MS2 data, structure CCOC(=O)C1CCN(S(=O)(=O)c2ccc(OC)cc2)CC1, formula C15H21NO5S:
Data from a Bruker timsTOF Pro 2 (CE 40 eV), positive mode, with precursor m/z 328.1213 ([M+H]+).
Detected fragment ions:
77.039 52
79.054 6
82.065 15
92.026 20
107.049 100
123.044 53
128.071 2
135.055 15
171.011 83
173.009 5
CCS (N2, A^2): 172.5
